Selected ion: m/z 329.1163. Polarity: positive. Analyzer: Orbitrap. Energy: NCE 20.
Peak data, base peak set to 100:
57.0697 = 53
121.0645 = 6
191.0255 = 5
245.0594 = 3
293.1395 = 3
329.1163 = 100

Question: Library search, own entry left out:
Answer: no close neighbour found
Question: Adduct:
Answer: [M+H]+
Question: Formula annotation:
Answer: C17H17ClN4O
Question: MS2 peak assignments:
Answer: 245.0594 C12H10ClN4+, 57.0697 C4H9+
Question: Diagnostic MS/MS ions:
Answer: 57.0697 = butyl cation
Question: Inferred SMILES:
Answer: CC(C)(C)C(=O)Nc1cc2nn(-c3ccccc3)nc2cc1Cl
